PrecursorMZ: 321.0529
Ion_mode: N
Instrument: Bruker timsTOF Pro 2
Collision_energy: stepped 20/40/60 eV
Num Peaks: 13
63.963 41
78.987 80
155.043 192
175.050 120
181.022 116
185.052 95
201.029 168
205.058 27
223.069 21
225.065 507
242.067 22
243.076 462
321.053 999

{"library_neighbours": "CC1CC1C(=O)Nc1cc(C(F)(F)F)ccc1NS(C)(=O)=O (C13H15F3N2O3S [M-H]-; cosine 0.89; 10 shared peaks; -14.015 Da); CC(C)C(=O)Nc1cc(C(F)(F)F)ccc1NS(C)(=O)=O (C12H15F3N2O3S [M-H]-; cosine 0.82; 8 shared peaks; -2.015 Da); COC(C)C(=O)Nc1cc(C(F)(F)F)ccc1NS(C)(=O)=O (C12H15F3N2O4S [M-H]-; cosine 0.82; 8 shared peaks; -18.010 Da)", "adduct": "[M-H]-", "neutral_mass": "322.0599", "candidate_formulas": "C12H13F3N2O3S (+0.9 ppm), C11H15ClF4O4 (+2.1 ppm), C23H8F2 (+2.4 ppm); 96 CHNOPSFCl formulas within 10 ppm", "formula": "C12H13F3N2O3S", "smiles": "CS(=O)(=O)Nc1ccc(C(F)(F)F)cc1NC(=O)C1CC1"}
